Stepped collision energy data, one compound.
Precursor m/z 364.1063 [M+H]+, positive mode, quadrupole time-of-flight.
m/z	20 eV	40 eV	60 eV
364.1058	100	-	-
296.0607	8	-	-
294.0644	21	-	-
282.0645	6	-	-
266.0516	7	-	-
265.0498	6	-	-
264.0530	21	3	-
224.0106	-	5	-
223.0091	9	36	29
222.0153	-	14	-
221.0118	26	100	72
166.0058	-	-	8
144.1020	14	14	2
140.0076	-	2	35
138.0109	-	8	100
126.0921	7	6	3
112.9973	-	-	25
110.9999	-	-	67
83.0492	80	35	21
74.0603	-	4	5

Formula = C17H18ClN3O4
Smiles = O=C(c1nn(-c2ccc(Cl)cc2)cc1O)N1CCOC2(CCOC2)C1
